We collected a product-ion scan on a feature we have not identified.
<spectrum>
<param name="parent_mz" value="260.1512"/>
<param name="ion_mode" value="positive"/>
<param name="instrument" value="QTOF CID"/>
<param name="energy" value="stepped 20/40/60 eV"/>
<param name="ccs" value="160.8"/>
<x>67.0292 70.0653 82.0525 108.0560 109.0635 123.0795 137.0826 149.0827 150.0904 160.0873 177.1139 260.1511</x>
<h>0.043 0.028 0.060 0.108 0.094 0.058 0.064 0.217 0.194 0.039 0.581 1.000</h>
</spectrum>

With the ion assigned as [M+H]+, the free molecule has mass 260.1512 - 1.0073 = 259.1439.
10 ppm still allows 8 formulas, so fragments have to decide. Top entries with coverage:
C10H18FN5O2 -2.0 ppm, 44%
C13H17N5O +2.4 ppm, 100%
C11H22N3O2P -4.0 ppm, 97%
C12H22ClN3O -4.7 ppm, 77%
C12H21NO5 +7.5 ppm, 77%
Tie-break: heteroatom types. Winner C13H17N5O (+2.4 ppm, RDBE 8); runner-up C11H22N3O2P needs more element kinds.
Working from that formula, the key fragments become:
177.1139 C9H13N4+, loss of C4H5NO
149.0827 C7H9N4+, loss of C6H9NO
137.0826 C6H9N4+, loss of C7H9NO
123.0795 C8H11O+, loss of C5H7N5
109.0635 C7H9O+, loss of C6H9N5
108.0560 C5H6N3+, loss of C8H12N2O
82.0525 C4H6N2+, loss of C9H12N3O
Substructure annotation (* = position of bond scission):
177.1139 *C1CCCN1c1cc(C)nc(N)n1
149.0827 *CCN(*)c1cc(C)nc(N)n1
137.0826 *CN(*)c1cc(C)nc(N)n1
108.0560 *c1cc(C)nc(N)n1
These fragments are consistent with 4-methyl-6-[2-(5-methyl-1,2-oxazol-3-yl)pyrrolidin-1-yl]pyrimidin-2-amine, C13H17N5O (Cc1cc(N2CCCC2c2cc(C)on2)nc(N)n1).
